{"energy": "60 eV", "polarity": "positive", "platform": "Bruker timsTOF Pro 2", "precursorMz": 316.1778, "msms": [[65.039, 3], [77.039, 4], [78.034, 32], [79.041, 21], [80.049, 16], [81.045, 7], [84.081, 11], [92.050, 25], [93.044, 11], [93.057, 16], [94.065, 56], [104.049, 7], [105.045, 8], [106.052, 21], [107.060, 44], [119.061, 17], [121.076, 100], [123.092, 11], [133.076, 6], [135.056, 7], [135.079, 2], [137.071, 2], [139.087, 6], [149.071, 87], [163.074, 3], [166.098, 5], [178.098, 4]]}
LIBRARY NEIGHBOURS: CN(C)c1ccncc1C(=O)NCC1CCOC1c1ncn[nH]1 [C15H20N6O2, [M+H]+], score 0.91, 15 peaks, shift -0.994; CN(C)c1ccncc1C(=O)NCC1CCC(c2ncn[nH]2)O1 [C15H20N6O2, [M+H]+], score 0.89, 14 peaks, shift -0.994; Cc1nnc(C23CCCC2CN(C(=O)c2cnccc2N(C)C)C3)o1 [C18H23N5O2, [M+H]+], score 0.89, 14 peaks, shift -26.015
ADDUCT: [M+H]+
NEUTRAL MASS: 315.1695
CANDIDATE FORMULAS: C16H21N5O2 (+3.2 ppm), C16H29NOS2 (+4.7 ppm), C15H25NO6 (+7.4 ppm); 23 CHNOPSFCl formulas within 10 ppm
FORMULA: C16H21N5O2
FRAGMENTS: 149.071 C8H9N2O+; 121.076 C7H9N2+; 107.060 C6H7N2+
GROUPS: amide, pyridine, pyrazole
SMILES: CN(C)c1ccncc1C(=O)NCC1CCOC1c1cn[nH]c1
